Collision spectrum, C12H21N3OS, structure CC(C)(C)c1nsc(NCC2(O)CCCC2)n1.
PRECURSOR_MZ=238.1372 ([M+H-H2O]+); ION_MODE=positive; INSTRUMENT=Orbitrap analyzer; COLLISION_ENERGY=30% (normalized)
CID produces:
> 158.0748 = 999 (C6H12N3S+)
> 81.0698 = 618 (C6H9+)
> 238.1377 = 494 (C12H20N3S+)
> 116.0529 = 186
> 170.0750 = 149 (C7H12N3S+)
> 79.0542 = 115 (C6H7+)
> 155.0638 = 108 (C7H11N2S+)
> 96.0808 = 78 (C6H10N+)
> 113.0420 = 53
> 75.0011 = 36
> 57.0699 = 24 (C4H9+)
